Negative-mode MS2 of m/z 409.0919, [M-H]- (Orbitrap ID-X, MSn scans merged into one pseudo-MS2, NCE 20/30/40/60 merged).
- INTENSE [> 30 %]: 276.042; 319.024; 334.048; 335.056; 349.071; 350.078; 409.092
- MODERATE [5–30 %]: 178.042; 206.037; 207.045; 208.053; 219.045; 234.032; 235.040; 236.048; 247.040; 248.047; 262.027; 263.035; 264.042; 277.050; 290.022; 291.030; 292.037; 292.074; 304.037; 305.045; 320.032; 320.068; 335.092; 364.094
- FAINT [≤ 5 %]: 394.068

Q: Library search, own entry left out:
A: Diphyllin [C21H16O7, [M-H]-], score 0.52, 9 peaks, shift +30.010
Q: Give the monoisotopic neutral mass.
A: 410.1002
Q: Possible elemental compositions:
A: C14H21F2N4O4PS (+0.6 ppm), C22H18O8 (-2.4 ppm), C18H19F5O3S (+4.1 ppm); 116 CHNOPSFCl formulas within 5 ppm
Q: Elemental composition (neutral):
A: C22H18O8
Q: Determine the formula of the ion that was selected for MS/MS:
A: C22H17O8-
Q: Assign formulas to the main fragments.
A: 350.078 C20H14O6-; 335.056 C19H11O6-; 334.048 C19H10O6-
Q: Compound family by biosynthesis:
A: Shikimates and Phenylpropanoids / Lignans
Q: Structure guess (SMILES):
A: COc1cc(-c2c3c(c(O)c4cc5c(cc24)OCO5)COC3=O)cc(OC)c1OC
Q: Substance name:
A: Dehydropodophyllotoxin
Q: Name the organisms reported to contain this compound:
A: Hernandia ovigera, Hernandia guianensis, Condea verticillata and 4 more
